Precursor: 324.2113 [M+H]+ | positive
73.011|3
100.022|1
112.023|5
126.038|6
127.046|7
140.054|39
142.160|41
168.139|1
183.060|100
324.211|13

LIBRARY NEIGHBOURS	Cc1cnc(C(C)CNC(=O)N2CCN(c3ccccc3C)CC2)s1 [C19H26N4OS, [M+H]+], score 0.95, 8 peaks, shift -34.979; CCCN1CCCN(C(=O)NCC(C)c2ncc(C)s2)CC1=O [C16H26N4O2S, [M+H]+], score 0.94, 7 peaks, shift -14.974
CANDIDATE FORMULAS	C17H29N3OS (+2.8 ppm), C22H26FN (-2.8 ppm), C13H29N3O6 (-5.0 ppm), C17H26FN3O2 (+9.6 ppm); 18 CHNOPSFCl formulas within 10 ppm
FORMULA	C17H29N3OS
SMILES	C1(C(C)(C)C)CCN(C(=O)NCC(C)c2ncc(C)s2)CC1
INSTRUMENT	Bruker timsTOF Pro 2
COLLISION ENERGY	stepped 20/40/60 eV
CCS	185.5
